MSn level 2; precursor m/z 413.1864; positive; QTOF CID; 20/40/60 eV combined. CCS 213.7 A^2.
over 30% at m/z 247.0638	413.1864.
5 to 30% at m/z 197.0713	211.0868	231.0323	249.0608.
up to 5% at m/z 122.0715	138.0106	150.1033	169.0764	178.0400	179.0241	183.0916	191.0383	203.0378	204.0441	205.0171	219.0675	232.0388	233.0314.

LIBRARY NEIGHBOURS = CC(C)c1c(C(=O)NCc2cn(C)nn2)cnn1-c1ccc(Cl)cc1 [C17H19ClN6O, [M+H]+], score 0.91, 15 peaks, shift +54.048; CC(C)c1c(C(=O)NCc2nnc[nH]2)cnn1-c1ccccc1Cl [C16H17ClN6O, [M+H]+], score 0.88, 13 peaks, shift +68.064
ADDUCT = [M+H]+
NEUTRAL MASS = 412.1778
FORMULA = C21H25ClN6O
SMILES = CC(C)c1c(C(=O)NCc2nnc(C3CCC3)n2C)cnn1-c1ccc(Cl)cc1
